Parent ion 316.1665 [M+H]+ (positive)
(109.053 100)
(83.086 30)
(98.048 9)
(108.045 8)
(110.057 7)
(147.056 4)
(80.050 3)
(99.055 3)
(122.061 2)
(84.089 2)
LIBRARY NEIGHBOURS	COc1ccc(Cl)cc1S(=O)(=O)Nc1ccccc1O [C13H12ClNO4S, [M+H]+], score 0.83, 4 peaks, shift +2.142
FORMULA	C17H21N3O3
PRECURSOR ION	C17H22N3O3+
FRAGMENTS	109.053 C6H7NO+; 98.048 C4H6N2O+; 83.086 C6H11+
GROUPS	amide, benzene ring
NAME	N-{4-[(5-methyl-1,3,4-oxadiazol-2-yl)methoxy]phenyl}cyclohexanecarboxamide
SMILES	c1cc(NC(=O)C2CCCCC2)ccc1OCc1nnc(C)o1
INSTRUMENT	Bruker timsTOF Pro 2
COLLISION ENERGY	40 eV
CCS	180.2
